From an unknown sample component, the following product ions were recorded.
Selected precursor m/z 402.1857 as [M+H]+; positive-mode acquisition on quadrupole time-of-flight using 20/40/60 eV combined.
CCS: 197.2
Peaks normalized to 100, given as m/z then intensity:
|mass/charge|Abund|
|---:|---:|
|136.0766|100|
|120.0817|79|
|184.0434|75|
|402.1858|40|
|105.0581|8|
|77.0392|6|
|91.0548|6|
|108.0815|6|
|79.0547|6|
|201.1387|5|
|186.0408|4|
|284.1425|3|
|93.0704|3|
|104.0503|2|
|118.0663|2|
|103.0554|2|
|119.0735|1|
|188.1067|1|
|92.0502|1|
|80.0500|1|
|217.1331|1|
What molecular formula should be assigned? C21H27N3O3S
Tentative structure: CN(C)c1ccc(S(=O)(=O)NCC2CCN(C(=O)Cc3ccccc3)C2)cc1
Name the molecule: 4-(dimethylamino)-N-{[1-(2-phenylacetyl)pyrrolidin-3-yl]methyl}benzene-1-sulfonamide
